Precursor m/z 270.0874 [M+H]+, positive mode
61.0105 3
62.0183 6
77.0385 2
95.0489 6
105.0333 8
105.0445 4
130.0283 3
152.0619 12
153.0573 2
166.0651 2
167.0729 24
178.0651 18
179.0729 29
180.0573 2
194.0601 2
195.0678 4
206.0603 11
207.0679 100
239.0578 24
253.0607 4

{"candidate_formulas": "C14H11N3O3 (+0.3 ppm), C11H15ClF3NO (+2.6 ppm), C11H12FN3O4 (-3.9 ppm), C8H12N7O2P (+4.1 ppm); 11 CHNOPSFCl formulas within 5 ppm", "formula": "C14H11N3O3", "fragments": "253.0607 C14H9N2O3+, 239.0578 C14H9NO3+, 207.0679 C14H9NO+, 206.0603 C14H8NO+, 195.0678 C13H9NO+, 179.0729 C13H9N+, 178.0651 C13H8N+, 105.0333 C7H5O+", "smiles": "c1cccc2c1NC(c1ccc([N+](=O)[O-])cc1)NC2=O", "instrument": "Orbitrap ID-X", "collision_energy": "NCE 60"}
